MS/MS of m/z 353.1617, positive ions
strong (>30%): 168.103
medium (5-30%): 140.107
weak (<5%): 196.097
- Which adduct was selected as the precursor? [M+H]+
- Candidate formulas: C19H20N4O3 (+2.5 ppm), C16H24ClF3N2O (+4.3 ppm), C16H26F2O4S (+6.9 ppm), C16H22ClFN6 (-9.7 ppm); 55 CHNOPSFCl formulas within 10 ppm
- Formula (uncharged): C19H20N4O3
- Candidate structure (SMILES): [nH]1c(-c2noc(C3CCC(C(=O)N4CCCC4)O3)n2)cc2ccccc12
- MS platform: Bruker timsTOF Pro 2
- CE: 20 eV
